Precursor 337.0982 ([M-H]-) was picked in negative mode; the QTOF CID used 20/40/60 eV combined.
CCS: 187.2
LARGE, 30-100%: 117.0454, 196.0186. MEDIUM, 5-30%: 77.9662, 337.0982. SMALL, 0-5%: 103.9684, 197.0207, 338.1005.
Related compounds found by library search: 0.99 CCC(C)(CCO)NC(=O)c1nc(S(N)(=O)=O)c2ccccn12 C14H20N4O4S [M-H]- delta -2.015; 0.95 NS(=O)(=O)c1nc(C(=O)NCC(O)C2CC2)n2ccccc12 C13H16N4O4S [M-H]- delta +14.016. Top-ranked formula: C14H18N4O4S. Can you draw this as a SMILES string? CC1(CNC(=O)c2nc(S(N)(=O)=O)c3ccccn23)CCOC1. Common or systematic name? N-[(3-methyloxolan-3-yl)methyl]-1-sulfamoylimidazo[1,5-a]pyridine-3-carboxamide.
